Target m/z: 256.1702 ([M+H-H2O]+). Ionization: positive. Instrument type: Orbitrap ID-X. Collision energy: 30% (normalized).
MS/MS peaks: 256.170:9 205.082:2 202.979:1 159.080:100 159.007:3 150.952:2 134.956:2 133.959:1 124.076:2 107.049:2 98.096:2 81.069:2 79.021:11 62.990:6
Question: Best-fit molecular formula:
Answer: C17H23NO2
Question: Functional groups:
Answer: amide; alcohol; benzene ring; piperidine
Question: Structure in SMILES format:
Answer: OC1(C)CCCN(C(=O)c2ccc3c(c2)CCCC3)C1
